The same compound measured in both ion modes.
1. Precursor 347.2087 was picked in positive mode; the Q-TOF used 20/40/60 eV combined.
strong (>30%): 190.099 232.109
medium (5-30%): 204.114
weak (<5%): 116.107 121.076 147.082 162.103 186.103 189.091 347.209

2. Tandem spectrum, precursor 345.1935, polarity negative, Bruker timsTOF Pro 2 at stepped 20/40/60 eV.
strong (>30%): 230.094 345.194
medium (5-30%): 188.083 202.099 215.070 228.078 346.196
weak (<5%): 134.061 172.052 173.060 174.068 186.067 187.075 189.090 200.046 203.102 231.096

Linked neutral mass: 346.2014 from 347.2087 as [M+H]+; 346.2008 from 345.1935 as [M-H]-
Best-fit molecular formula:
C18H26N4O3
Fragment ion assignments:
from the [M-H]- precursor, 230.094 C12H12N3O2-, 228.078 C12H10N3O2-, 202.099 C11H12N3O-, 188.083 C10H10N3O-, 174.068 C9H8N3O-
Report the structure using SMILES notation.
Cc1nn(C)c2[nH]c(=O)c(CCC(=O)N3CC(C)OC(C)C3)c(C)c12
